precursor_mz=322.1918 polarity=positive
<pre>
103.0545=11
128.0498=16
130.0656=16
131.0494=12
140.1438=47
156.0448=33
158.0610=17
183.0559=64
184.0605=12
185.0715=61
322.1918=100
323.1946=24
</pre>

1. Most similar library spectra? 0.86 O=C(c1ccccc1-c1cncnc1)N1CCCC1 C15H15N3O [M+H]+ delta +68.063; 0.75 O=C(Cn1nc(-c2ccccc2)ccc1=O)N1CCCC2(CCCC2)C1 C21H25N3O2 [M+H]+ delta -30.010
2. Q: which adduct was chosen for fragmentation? [M+H]+
3. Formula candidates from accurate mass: C12H25ClFN7 (+0.4 ppm), C20H23N3O (+1.3 ppm), C12H24F5N3O (+1.8 ppm), C19H28ClNO (-4.4 ppm); 17 CHNOPSFCl formulas within 10 ppm
4. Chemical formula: C20H23N3O
5. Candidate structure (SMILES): O=C(c1ccccc1-c1cncnc1)N1CCC2(CCCCC2)C1
6. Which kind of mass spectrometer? Bruker timsTOF Pro 2
7. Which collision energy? 20/40/60 eV combined
8. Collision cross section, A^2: 182.1
